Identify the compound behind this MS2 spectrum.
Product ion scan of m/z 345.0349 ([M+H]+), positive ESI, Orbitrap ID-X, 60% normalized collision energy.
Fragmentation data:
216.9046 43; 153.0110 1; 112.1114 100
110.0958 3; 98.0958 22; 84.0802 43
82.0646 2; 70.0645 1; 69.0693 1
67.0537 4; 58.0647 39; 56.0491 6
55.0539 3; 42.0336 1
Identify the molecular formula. C14H18BrClN2O
Structure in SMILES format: c1cc(Br)cc(C(=O)NCC2CCCN2CC)c1Cl
